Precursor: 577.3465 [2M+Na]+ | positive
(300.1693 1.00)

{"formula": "C15H23N3O2", "fragments": "300.1693 C15H23N3NaO2+", "instrument": "Bruker timsTOF Pro 2", "collision_energy": "60 eV", "ccs": "243.8"}
